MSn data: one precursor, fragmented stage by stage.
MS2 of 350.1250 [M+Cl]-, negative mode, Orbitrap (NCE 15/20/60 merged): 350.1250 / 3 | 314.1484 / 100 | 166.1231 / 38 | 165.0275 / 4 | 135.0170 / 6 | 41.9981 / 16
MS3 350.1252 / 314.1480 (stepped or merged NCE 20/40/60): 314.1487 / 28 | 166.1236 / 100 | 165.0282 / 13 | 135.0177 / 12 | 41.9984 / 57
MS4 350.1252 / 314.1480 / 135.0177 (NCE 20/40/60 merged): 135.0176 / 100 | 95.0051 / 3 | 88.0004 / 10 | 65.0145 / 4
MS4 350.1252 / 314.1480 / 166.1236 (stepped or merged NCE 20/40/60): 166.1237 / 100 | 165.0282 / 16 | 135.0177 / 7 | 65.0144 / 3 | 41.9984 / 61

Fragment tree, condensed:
C15H20ClF3N3O-, minus ClH gives C15H19F3N3O-, minus C11H17NO gives C4H2F3N2-
C15H20ClF3N3O-, minus ClH gives C15H19F3N3O-, minus C5H3F3N2 gives C10H16NO-
FORMULA: C15H20F3N3O
SMILES: O=C(NCc1ncc(C(F)(F)F)[nH]1)C1CC1C1CCCCC1
